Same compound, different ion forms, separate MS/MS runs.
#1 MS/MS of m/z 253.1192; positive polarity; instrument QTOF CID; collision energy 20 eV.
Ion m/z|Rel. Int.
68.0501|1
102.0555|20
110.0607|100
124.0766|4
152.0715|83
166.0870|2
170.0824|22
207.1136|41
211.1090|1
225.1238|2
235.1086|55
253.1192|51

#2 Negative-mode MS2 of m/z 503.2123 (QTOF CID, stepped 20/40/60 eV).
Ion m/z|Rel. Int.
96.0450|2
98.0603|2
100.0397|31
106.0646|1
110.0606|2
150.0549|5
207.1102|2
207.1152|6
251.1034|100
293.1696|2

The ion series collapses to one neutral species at 252.1119 from 253.1192 as [M+H]+; 252.1098 from 503.2123 as [2M-H]-.
{"formula": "C12H16N2O4", "fragments": "from the [M+H]+ precursor, 235.1086 C12H15N2O3+, 207.1136 C11H15N2O2+, 152.0715 C8H10NO2+, 110.0607 C6H8NO+, 102.0555 C4H8NO2+", "smiles": "Cc1noc(C)c1CCC(=O)NC1(C(=O)O)CC1"}
